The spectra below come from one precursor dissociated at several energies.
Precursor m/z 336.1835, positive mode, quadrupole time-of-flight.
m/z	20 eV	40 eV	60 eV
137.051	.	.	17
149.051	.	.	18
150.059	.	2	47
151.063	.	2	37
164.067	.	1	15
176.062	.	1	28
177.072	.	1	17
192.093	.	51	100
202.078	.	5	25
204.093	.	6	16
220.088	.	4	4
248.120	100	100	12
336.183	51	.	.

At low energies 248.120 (C13H15FN3O+) dominates the spectrum; 192.093 (C10H11FN3+) does so at high energies.
1. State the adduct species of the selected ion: [M+H]+
2. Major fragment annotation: 248.120 C13H15FN3O+; 204.093 C11H11FN3+; 202.078 C11H9FN3+; 192.093 C10H11FN3+; 176.062 C9H7FN3+; 150.059 C8H7FN2+; 149.051 C8H6FN2+; 137.051 C7H6FN2+
3. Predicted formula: C16H22FN5O2
4. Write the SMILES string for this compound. CN(CC(N)=O)CC1CN(c2nc3c(F)cccc3n2C)CCO1
5. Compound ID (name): 2-({[4-(4-fluoro-1-methyl-1H-1,3-benzodiazol-2-yl)morpholin-2-yl]methyl}(methyl)amino)acetamide
